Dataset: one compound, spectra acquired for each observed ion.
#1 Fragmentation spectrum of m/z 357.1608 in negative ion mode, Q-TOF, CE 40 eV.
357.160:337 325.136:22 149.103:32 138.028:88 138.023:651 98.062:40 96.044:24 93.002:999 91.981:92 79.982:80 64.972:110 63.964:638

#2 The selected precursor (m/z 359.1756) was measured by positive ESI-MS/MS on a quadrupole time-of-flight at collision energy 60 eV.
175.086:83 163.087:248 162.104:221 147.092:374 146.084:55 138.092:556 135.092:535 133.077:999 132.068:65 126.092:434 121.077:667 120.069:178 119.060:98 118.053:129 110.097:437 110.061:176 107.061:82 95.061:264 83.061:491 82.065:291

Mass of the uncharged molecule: 358.1681 from 357.1608 as [M-H]-, 358.1683 from 359.1756 as [M+H]+.
1. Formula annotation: C15H26N4O4S
2. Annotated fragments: from the [M+H]+ precursor, 138.092 C8H12NO+; 135.092 C8H11N2+; 133.077 C8H9N2+; 121.077 C7H9N2+; 83.061 C4H7N2+
3. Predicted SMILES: O=S(=O)(CCOC)NCC1CCC(=O)N(CC)C1c1nccn1C
